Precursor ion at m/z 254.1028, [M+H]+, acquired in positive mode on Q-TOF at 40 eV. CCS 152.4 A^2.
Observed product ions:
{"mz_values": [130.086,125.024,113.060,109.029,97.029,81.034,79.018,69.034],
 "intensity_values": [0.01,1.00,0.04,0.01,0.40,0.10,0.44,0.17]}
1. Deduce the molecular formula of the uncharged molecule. C12H15NO5
2. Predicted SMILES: O=C(CC1CCOC1)NCc1ccc(C(=O)O)o1
3. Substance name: 5-{[2-(oxolan-3-yl)acetamido]methyl}furan-2-carboxylic acid
